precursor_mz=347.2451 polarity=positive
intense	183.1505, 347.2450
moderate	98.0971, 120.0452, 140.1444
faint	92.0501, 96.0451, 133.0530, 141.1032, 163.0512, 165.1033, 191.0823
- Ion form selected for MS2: [M+H]+
- Which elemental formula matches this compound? C19H30N4O2
- Best-matching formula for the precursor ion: C19H31N4O2+
- Compound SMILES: CCCN1CCC(CNC(=O)N2CCC(Oc3cccnc3)C2)CC1
- Instrument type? Bruker timsTOF Pro 2
- CE: 20/40/60 eV combined
- CCS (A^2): 177.5
